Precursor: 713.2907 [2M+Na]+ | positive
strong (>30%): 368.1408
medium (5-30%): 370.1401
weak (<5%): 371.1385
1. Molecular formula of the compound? C18H23N3O2S
2. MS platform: Bruker timsTOF Pro 2
3. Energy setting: 20/40/60 eV combined
4. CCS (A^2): 260.0
